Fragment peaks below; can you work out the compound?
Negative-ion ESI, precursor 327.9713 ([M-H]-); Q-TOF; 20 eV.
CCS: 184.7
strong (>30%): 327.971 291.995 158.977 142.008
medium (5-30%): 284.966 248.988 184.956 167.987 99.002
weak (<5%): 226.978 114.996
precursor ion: C12H8Cl2N3O2S-
fragments: 291.995 C12H7ClN3O2S-, 284.966 C11H7Cl2N2OS-, 248.988 C11H6ClN2OS-, 184.956 C8H3Cl2O-, 167.987 C5H2N3O2S-, 158.977 C7H5Cl2-, 142.008 C4H4N3OS-, 99.002 C3H3N2S-
neutral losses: ClH (hydrogen chloride) to 291.995; CHNO (isocyanic acid) to 284.966
formula: C12H9Cl2N3O2S
rdbe: 9
name: 2-[2-(2,3-dichlorophenyl)acetamido]-1,3-thiazole-4-carboxamide
smiles: NC(=O)c1csc(NC(=O)Cc2cccc(Cl)c2Cl)n1
